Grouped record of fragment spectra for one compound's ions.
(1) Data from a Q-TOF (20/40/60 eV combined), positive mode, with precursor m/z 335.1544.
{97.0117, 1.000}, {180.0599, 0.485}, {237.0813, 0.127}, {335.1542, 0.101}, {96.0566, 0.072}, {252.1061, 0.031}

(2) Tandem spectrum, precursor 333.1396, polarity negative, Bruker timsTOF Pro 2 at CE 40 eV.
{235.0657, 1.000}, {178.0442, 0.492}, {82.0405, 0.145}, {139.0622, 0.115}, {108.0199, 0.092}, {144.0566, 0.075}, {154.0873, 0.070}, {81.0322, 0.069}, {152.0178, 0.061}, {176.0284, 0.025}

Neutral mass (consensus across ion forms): 334.1471 from 335.1544 as [M+H]+; 334.1469 from 333.1396 as [M-H]-
1. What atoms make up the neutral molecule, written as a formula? C16H22N4O2S
2. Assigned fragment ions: from the [M-H]- precursor, 235.0657 C10H11N4OS-; 178.0442 C8H8N3S-; 139.0622 C5H7N4O-; 108.0199 C4H2N3O-; 82.0405 C3H4N3-
3. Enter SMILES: CC(C)(C)CC(=O)NCC(=O)Nc1ccnn1Cc1ccsc1
